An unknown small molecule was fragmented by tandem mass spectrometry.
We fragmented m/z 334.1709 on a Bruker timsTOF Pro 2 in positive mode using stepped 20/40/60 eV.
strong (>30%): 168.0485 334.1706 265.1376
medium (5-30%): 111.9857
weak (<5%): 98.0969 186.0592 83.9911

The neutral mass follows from [M+H]+ as 334.1709 - 1.0073 = 333.1636 Da.
With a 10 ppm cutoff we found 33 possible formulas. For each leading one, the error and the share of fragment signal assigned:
C16H23N5OS +3.9 ppm, 98%
C13H27N5OS2 -6.2 ppm, 100%
C13H21F2N5O3 +7.1 ppm, 100%
C16H23N5OS or C13H27N5OS2? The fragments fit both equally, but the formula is C16H23N5OS (+3.9 ppm, RDBE 8).
The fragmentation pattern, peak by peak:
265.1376 C14H21N2OS+, loss of C2H3N3
168.0485 C8H10NOS+, loss of C8H14N4
111.9857 C4H2NOS+, loss of C12H22N4
98.0969 C6H12N+, loss of C10H12N4OS
Here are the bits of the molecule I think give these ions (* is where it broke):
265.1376 *CC1CCN(C(=O)c2csc(C(C)(C)C)n2)CC1
168.0485 *C(=O)c1csc(C(C)(C)C)n1
111.9857 *C(=O)c1csc(*)n1
98.0969 *CC1CCN(*)CC1
Everything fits CC(C)(C)c1nc(C(=O)N2CCC(Cn3cncn3)CC2)cs1, a C16H23N5OS molecule.
